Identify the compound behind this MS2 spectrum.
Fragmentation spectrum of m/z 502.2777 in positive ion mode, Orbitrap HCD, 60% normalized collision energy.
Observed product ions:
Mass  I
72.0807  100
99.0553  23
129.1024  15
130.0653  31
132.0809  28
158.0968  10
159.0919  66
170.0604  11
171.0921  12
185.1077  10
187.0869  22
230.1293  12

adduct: [M+NH4]+
neutral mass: 484.2434
precursor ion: C24H36N7O5+
fragments: 159.0919 C10H11N2+; 132.0809 C9H10N+; 130.0653 C9H8N+; 72.0807 C4H10N+
diagnostic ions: 159.0919 = tryptophan immonium, 130.0653 = indolylmethyl (quinolinium), 72.0807 = valine immonium
formula: C24H32N6O5
rdbe: 12
class: Organic acids and derivatives > Carboxylic acids and derivatives > Amino acids, peptides, and analogues
groups: lactam, benzene ring, indole
smiles: C1NC(=O)C(C(C)C)NC(=O)C(C)NC(=O)C(Cc2c[nH]c3ccccc23)NC(=O)C(C)NC1=O
